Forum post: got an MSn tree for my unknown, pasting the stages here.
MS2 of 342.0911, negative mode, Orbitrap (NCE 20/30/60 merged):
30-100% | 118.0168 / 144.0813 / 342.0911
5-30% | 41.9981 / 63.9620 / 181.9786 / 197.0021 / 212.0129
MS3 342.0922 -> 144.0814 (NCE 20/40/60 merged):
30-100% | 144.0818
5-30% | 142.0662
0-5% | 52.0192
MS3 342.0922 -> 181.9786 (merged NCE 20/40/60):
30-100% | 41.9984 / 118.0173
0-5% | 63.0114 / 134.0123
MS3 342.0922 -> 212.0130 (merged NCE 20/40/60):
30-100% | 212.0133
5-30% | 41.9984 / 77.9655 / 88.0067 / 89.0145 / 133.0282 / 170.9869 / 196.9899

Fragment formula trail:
C17H16N3O3S- -(C7H6N2O3S)-> C10H10N-
C17H16N3O3S- -(C11H14N)-> C6H2N2O3S-
C17H16N3O3S- -(C10H10)-> C7H6N3O3S-
Precursor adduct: [M-H]-. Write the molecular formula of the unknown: C17H17N3O3S. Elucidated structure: Cc1ccc2c(c1)CCC2NS(=O)(=O)c1cnc2onc(C)c2c1.
